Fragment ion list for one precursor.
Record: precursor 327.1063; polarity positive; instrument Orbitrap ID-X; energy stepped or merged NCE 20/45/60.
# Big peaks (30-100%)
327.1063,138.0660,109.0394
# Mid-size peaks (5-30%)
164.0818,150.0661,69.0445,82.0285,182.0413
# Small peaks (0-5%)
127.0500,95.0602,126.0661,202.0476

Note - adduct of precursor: [M+H]+. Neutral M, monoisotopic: 326.0991. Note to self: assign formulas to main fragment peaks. 164.0818 C8H10N3O+, 138.0660 C6H8N3O+, 109.0394 C5H5N2O+. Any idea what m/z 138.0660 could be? C6H8N3O+. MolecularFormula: C14H13F3N4O2. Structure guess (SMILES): COc1ccnc(N2CC(Oc3ccnc(C(F)(F)F)c3)C2)n1.
